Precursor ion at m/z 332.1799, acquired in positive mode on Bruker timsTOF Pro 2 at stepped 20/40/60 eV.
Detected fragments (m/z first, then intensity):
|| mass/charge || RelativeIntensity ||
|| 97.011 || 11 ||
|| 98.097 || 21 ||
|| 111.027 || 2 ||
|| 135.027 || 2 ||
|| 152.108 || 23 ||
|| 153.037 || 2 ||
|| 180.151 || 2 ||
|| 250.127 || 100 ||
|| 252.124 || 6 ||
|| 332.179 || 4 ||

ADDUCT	[M+H]+
CANDIDATE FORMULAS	C14H28ClF2NO3 (+0.1 ppm), C18H25N3OS (+2.4 ppm), C20H26ClNO (+7.0 ppm), C15H29N3OS2 (-7.8 ppm), C15H21N7O2 (-9.2 ppm); 35 CHNOPSFCl formulas within 10 ppm
FORMULA	C18H25N3OS
GROUPS	amide; piperidine; thiophene; pyrazole
SMILES	Cc1cnn(CC2CCCCN2C(=O)CCCc2cccs2)c1
